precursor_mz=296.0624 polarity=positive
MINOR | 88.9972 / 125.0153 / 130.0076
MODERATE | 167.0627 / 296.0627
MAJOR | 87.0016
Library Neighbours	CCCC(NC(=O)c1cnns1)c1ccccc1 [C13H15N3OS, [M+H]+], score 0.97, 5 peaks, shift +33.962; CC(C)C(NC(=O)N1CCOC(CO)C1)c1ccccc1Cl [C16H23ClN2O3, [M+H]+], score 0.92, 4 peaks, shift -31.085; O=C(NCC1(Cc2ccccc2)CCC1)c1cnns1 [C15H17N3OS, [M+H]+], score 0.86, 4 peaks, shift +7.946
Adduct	[M+H]+
Candidate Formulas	C13H14ClN3OS (+1.7 ppm), C11H19ClNO2PS (-3.9 ppm), C8H14N3O7P (-6.1 ppm); 54 CHNOPSFCl formulas within 10 ppm
Formula	C13H14ClN3OS
Fragments	167.0627 C10H12Cl+, 130.0076 C3H4N3OS+, 125.0153 C7H6Cl+, 87.0016 C2H3N2S+
Groups	amide, benzene ring, aryl chloride
Name	N-[1-(4-chlorophenyl)-2-methylpropyl]-1,2,3-thiadiazole-5-carboxamide
Smiles	CC(C)C(NC(=O)c1cnns1)c1ccc(Cl)cc1
Instrument	Bruker timsTOF Pro 2
Collision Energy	20 eV
Ccs	173.3
